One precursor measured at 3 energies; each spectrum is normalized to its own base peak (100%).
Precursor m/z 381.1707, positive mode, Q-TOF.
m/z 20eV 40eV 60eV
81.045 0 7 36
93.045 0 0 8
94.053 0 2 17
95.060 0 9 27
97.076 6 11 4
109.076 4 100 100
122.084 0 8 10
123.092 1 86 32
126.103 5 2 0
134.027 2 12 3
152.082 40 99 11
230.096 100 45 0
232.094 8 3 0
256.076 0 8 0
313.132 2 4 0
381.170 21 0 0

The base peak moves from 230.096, C9H16N3O2S+, at the lowest energy to 109.076, C6H9N2+, at the highest.
{"adduct": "[M+H]+", "fragments": "230.096 C9H16N3O2S+; 152.082 C7H10N3O+; 134.027 C4H8NO2S+; 123.092 C7H11N2+; 109.076 C6H9N2+; 97.076 C5H9N2+; 95.060 C5H7N2+; 94.053 C5H6N2+", "formula": "C16H24N6O3S", "smiles": "CCn1cc(C2CS(=O)(=O)CCN2C(=O)NCCCn2cccn2)cn1"}
